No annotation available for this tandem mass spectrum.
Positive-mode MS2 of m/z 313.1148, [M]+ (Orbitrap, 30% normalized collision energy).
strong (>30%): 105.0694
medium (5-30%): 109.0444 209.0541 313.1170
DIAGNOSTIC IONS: 109.0444 = fluorobenzyl
FORMULA: C15H20FNO3S
RDBE: 6
SMILES: c1cc(S(=O)(=O)NCCC2=CCCCC2)cc(OC)c1F
